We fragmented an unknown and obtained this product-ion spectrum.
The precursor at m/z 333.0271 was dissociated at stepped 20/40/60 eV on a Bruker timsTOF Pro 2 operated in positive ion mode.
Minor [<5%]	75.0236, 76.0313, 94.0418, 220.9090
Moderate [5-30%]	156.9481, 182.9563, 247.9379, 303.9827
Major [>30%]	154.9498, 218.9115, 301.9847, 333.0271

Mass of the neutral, [M+H]+ basis: 333.0271 - 1.0073 = 332.0198 Da
Allowing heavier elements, C12H17BrN2O2S fits at +1.2 ppm (RDBE 5).
Taking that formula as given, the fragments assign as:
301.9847 C11H13BrNO2S+, loss of methylamine (CH5N)
247.9379 C7H7BrNO2S+, loss of C5H11N
218.9115 C6H4BrO2S+, loss of C6H14N2
154.9498 C6H4Br+, loss of C6H14N2O2S
The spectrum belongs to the C12H17BrN2O2S compound c1ccc(Br)c(S(=O)(=O)N2CCCC(NC)C2)c1.
